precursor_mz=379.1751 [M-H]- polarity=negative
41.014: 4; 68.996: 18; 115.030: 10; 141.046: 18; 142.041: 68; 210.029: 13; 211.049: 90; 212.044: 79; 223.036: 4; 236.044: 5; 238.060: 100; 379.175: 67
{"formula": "C19H23F3N4O", "fragments": "238.060 C11H7F3N3-, 236.044 C11H5F3N3-, 212.044 C9H5F3N3-, 211.049 C10H6F3N2-, 210.029 C9H3F3N3-, 142.041 C8H4N3-, 141.046 C9H5N2-, 68.996 CF3-", "rdbe": "9", "smiles": "FC(F)(F)c1nc(NC2CCN(CC3CCCO3)CC2)c2ccccc2n1", "instrument": "Orbitrap ID-X, MSn scans merged into one pseudo-MS2", "collision_energy": "NCE 20/40/60 merged"}
